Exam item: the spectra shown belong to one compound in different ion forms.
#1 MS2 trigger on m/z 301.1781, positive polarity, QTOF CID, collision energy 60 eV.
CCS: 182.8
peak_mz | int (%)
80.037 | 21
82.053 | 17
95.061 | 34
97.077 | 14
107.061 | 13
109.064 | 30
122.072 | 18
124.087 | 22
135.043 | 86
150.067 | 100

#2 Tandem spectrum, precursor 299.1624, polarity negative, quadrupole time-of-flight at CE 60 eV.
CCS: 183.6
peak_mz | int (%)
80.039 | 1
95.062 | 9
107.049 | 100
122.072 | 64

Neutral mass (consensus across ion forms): 300.1708 from 301.1781 as [M+H]+; 300.1697 from 299.1624 as [M-H]-
FORMULA: C15H20N6O
FRAGMENTS: from the [M-H]- precursor, 122.072 C6H8N3-, 95.062 C5H7N2-
SMILES: CCc1ncc(NC(=O)Nc2cnn(C3CCCC3)c2)cn1
